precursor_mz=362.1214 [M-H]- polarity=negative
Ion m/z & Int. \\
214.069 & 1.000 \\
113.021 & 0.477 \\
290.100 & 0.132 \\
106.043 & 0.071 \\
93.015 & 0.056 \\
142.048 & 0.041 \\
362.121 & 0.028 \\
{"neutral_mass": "363.1282", "formula": "C19H19F2NO4", "precursor_ion": "C19H18F2NO4-", "fragments": "290.100 C16H14F2NO2-; 214.069 C10H10F2NO2-; 113.021 C6H3F2-", "groups": "carboxylic acid; amide; methoxy; benzene ring; aryl fluoride", "smiles": "COc1ccc(CC(=O)N(CCC(=O)O)Cc2ccc(F)c(F)c2)cc1", "name": "3-{N-[(3,4-difluorophenyl)methyl]-2-(4-methoxyphenyl)acetamido}propanoic acid", "instrument": "Bruker timsTOF Pro 2", "collision_energy": "stepped 20/40/60 eV", "ccs": "189.7"}
